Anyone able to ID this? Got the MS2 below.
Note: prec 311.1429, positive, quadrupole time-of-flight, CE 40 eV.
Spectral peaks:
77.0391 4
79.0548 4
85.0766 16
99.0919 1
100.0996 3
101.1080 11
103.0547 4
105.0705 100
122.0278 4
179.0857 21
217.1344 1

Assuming [M+H]+, what neutral mass results? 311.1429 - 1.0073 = 310.1356 Da.
Of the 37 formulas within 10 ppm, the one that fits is C15H22N2O3S (+1.6 ppm, RDBE 6).
Fragment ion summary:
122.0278 C3H8NO2S+, loss of C12H15NO
105.0705 C8H9+, loss of C7H14N2O3S
103.0547 C8H7+, loss of C7H16N2O3S
101.1080 C5H13N2+, loss of C10H10O3S
79.0548 C6H7+, loss of C9H16N2O3S
Parts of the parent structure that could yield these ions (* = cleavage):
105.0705 *Cc1cccc(C)c1
103.0547 *Cc1cccc(C)c1
101.1080 *N1CCN(*)C(C)C1
79.0548 *c1cccc(*)c1
Formula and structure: C15H22N2O3S; CS(=O)(=O)N1CCN(C(=O)Cc2cccc(C)c2)CC1C
